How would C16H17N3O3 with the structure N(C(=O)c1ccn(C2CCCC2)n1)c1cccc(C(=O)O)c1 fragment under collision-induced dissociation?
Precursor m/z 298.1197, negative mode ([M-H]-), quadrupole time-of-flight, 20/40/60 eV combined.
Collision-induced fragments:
{67.0308, 3} {92.0508, 12} {186.0674, 100} {254.1312, 6} {298.1199, 91}
